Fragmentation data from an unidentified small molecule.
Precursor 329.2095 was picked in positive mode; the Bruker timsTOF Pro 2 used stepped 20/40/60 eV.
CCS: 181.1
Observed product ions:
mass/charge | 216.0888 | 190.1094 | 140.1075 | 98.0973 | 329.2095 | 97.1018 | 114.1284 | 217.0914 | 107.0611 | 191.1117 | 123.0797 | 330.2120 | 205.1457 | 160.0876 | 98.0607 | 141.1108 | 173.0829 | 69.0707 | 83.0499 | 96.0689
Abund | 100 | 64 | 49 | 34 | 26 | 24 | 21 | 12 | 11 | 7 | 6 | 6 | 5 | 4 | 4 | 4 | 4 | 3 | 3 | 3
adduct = [M+H]+
formula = C17H24N6O
smiles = c1(-n2nccc2NC(=O)N2CC(C)CC2(C)C)nc(C)cc(C)n1
name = N-[1-(4,6-dimethylpyrimidin-2-yl)-1H-pyrazol-5-yl]-2,2,4-trimethylpyrrolidine-1-carboxamide
